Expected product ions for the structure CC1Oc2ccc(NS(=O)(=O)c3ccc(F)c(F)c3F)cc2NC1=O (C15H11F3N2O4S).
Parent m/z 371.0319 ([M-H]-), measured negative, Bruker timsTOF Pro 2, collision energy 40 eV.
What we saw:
[328.029: 16 (C14H9F3NO3S-); 315.008: 29 (C12H6F3N2O3S-); 308.021: 9; 295.000: 10; 288.014: 8 (C14H7FNO3S-); 287.008: 6; 274.994: 100; 267.990: 19; 267.004: 7 (C11H5F2N2O2S-); 244.058: 12; 243.043: 15; 231.038: 6; 224.034: 10; 217.035: 6; 216.063: 5; 204.026: 13; 203.043: 5; 191.025: 5; 131.012: 11 (C6H2F3-)]
Ion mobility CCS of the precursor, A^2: 176.9
